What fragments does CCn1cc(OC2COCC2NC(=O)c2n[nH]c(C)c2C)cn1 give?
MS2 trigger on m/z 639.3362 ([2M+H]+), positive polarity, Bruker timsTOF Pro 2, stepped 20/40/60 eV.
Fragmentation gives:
# >30%
320.1719 [C15H22N5O3+]
# 5-30%
181.0971 [C9H13N2O2+],123.0559 [C6H7N2O+]
# <5%
198.1226 [C9H16N3O2+]
CCS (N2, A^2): 243.3
